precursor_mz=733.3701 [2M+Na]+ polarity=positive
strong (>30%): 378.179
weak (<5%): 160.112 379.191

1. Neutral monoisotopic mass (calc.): 355.1896
2. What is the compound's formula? C20H25N3O3
3. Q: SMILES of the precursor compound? O=C(NC1CCCN(c2ccccc2)C1)c1coc(C2CCOCC2)n1
4. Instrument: Bruker timsTOF Pro 2
5. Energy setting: 60 eV
6. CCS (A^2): 281.9
